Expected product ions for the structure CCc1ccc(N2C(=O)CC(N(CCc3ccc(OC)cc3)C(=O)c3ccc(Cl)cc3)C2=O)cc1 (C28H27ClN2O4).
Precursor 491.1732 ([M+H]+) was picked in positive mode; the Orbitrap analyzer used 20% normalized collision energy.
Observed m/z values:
491.173 4
307.181 28
300.079 2
290.094 3
174.091 4
138.994 100
135.080 76
